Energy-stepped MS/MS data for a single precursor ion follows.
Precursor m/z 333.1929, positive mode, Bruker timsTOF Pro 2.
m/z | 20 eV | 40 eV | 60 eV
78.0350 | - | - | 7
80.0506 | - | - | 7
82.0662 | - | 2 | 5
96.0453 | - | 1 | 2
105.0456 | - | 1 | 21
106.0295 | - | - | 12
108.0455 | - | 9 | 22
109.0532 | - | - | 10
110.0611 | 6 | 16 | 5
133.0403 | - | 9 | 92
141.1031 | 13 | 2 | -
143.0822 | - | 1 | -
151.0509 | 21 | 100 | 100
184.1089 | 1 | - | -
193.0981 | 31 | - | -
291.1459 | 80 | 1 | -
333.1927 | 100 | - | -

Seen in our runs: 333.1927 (C17H25N4O3+) tops the low-energy scan, 151.0509 (C7H7N2O2+) tops the high-energy scan.
- What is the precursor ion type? [M+H]+
- what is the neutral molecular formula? C17H24N4O3
- Identify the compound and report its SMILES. c1(C)noc(C)c1CN(C)C(=O)NCc1ccc(OCCC)nc1
- Common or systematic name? 3-[(3,5-dimethyl-1,2-oxazol-4-yl)methyl]-3-methyl-1-[(6-propoxypyridin-3-yl)methyl]urea
